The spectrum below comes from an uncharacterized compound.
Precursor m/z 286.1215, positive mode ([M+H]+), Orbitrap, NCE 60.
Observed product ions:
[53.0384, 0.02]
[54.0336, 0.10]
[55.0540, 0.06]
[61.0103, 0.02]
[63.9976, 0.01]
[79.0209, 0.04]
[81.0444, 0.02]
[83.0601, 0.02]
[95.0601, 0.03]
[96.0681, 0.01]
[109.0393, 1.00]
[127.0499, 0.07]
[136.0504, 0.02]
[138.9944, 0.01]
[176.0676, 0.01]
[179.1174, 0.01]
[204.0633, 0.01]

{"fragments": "109.0393 C5H5N2O+, 55.0540 C4H7+, 54.0336 C3H4N+", "formula": "C12H19N3O3S", "groups": "amide; pyrazole", "smiles": "CCCN(C(=O)c1ccnn1C)C1CCS(=O)(=O)C1", "name": "N-(1,1-dioxo-1lambda6-thiolan-3-yl)-1-methyl-N-propyl-1H-pyrazole-5-carboxamide"}
